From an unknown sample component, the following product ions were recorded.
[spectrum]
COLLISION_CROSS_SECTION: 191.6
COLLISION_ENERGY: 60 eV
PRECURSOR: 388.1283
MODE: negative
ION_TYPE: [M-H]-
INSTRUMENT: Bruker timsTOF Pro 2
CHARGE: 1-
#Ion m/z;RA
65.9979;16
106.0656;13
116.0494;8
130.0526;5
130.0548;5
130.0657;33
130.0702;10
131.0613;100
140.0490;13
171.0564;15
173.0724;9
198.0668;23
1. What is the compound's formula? C20H18F3N3O2
2. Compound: 1-(4-methylphenyl)-5-oxo-N-(1,1,1-trifluoro-3-phenylpropan-2-yl)-2,5-dihydro-1H-pyrazole-3-carboxamide
3. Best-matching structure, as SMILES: Cc1ccc(-n2[nH]c(C(=O)NC(Cc3ccccc3)C(F)(F)F)cc2=O)cc1
